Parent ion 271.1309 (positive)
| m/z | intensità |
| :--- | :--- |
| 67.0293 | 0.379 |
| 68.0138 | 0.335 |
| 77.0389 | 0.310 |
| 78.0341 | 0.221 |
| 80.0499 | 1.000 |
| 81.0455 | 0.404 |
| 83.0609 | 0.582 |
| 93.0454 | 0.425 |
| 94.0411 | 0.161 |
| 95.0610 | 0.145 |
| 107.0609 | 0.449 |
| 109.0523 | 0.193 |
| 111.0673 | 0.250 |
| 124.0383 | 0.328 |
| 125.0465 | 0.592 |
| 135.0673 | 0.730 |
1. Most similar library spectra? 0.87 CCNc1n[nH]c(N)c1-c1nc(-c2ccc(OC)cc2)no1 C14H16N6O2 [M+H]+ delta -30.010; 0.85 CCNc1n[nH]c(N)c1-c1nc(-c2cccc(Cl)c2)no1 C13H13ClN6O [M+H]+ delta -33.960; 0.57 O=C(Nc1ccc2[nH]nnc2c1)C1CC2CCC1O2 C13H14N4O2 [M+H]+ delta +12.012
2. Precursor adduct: [M+H]+
3. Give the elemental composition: C13H14N6O
4. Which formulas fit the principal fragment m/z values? 111.0673 C4H7N4+, 109.0523 C4H5N4+, 95.0610 C5H7N2+, 94.0411 C4H4N3+, 93.0454 C5H5N2+, 77.0389 C6H5+, 67.0293 C3H3N2+
5. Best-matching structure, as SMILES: CCNc1n[nH]c(N)c1-c1nc(-c2ccccc2)no1
6. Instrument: Bruker timsTOF Pro 2
7. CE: 60 eV
8. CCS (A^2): 167.4
